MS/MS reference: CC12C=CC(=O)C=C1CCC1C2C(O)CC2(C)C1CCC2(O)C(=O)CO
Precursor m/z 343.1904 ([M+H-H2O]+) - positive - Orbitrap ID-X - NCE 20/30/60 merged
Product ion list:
91.0538; 0.30 <C7H7+> / 121.0647; 0.50 <C8H9O+> / 135.0805; 0.22 <C9H11O+> / 147.0804; 1.00 <C10H11O+> / 171.0806; 0.41 <C12H11O+> / 173.0964; 0.51 <C12H13O+> / 223.1121; 0.29 <C16H15O+> / 343.1903; 0.44 <C21H27O4+>.
